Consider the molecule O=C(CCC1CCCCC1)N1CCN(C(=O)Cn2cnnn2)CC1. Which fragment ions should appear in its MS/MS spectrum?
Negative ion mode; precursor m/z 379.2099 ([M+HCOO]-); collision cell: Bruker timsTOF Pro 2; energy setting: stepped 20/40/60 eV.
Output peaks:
Big peaks [above 30% of base peak]	223.1808 [C13H23N2O-], 333.2041 [C16H25N6O2-]
Mid-size peaks [5-30%]	154.1217, 168.1415, 221.1693, 278.1860
Collision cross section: 196.0
